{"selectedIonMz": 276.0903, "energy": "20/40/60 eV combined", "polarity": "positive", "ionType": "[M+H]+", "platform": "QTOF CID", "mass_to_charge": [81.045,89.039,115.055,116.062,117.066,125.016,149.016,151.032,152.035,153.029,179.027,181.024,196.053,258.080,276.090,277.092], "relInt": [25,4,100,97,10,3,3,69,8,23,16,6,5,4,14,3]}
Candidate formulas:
C11H17NO5S (+1.0 ppm), C14H14ClN3O (+1.8 ppm), C13H14N3O2P (+2.4 ppm); 33 CHNOPSFCl formulas within 10 ppm
Neutral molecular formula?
C14H14ClN3O
Precursor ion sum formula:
C14H15ClN3O+
Key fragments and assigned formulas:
179.027 C10H8ClO+; 151.032 C9H8Cl+; 116.062 C9H8+; 115.055 C9H7+; 81.045 C4H5N2+
Which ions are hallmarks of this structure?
125.016 = chlorobenzyl
Proposed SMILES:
C1CC1(C(=O)NCc1cc[nH]n1)c1cccc(Cl)c1
